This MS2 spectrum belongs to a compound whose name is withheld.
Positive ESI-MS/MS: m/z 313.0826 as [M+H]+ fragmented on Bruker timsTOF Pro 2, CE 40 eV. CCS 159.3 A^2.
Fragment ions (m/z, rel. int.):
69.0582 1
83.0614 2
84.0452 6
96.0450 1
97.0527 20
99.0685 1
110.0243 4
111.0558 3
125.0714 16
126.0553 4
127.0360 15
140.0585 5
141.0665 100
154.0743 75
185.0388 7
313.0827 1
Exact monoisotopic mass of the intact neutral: 312.0744. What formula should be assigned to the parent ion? C14H15F2N2O2S+. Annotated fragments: 154.0743 C7H10N2O2+, 141.0665 C6H9N2O2+, 140.0585 C6H8N2O2+, 127.0360 C7H5F2+, 125.0714 C6H9N2O+. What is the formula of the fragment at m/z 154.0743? C7H10N2O2+. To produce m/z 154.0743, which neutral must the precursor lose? C7H5F2S. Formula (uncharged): C14H14F2N2O2S. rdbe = 8. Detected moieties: thioether; benzene ring; pyrimidine; aryl fluoride. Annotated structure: Cn1c(CSCc2ccc(F)c(F)c2)cc(=O)n(C)c1=O.
